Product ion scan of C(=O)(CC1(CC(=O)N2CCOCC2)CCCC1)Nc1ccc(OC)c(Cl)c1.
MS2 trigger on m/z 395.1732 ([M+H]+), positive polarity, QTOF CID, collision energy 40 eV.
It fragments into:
strong (>30%): 210.149 238.145
medium (5-30%): 88.076 109.066 114.056 196.134 280.111 308.106
